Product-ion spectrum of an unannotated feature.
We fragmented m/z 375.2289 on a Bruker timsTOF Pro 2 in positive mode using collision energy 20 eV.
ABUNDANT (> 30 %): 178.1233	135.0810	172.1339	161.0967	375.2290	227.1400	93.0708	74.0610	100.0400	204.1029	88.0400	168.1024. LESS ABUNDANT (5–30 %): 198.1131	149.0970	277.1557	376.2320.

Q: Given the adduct [M+H]+, what is the neutral mass? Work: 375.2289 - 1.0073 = 374.2216 Da.
Accurate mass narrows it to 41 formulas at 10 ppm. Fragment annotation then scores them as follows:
C14H30N8O2S +1.0 ppm, 92%
C21H30N2O4 +2.8 ppm, 98%
C14H27FN8O3 +7.0 ppm, 92%
best_formula=C21H30N2O4 ppm_error=+2.8 rdbe=8
Assigned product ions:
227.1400 C11H19N2O3+, loss of C10H12O
204.1029 C12H14NO2+, loss of C9H17NO2
178.1233 C11H16NO+, loss of C10H15NO3
172.1339 C9H18NO2+, loss of C12H13NO2
161.0967 C11H13O+, loss of C10H18N2O3
135.0810 C9H11O+, loss of C12H20N2O3
100.0400 C4H6NO2+, loss of C17H25NO2
93.0708 C7H9+, loss of C14H22N2O4
74.0610 C3H8NO+, loss of C18H23NO3
The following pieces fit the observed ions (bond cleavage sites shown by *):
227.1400 *C(*)NC(=O)N1CCOC2(CCOCC2)CC1
204.1029 *C(=O)NC1CC1c1ccc(OCC)cc1
178.1233 *NC1CC1c1ccc(OCC)cc1
172.1339 *N1CCOC2(CCOCC2)CC1
The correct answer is N-[(1R,2S)-2-(4-ethoxyphenyl)cyclopropyl]-3,7-dioxa-10-azaspiro[5.6]dodecane-10-carboxamide, C21H30N2O4, SMILES C1CN(C(=O)NC2CC2c2ccc(OCC)cc2)CCOC12CCOCC2.
